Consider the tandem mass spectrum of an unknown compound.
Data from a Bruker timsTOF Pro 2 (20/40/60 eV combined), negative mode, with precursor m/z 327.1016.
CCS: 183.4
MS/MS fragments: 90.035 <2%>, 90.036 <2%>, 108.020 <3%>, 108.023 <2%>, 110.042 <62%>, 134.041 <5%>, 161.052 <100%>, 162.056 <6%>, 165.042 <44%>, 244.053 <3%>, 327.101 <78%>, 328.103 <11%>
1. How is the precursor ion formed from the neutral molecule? [M-H]-
2. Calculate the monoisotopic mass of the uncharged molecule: 328.1084
3. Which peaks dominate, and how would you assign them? 244.053 C12H7FN3O2-, 165.042 C6H5N4O2-, 161.052 C9H6FN2-
4. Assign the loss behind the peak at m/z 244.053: C3H5N3
5. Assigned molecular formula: C15H13FN6O2
6. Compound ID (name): 2-{[1-(3-fluorophenyl)-1H-pyrazol-3-yl]formamido}-N-(1H-pyrazol-4-yl)acetamide
7. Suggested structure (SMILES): c1(-n2ccc(C(=O)NCC(=O)Nc3cn[nH]c3)n2)cccc(F)c1
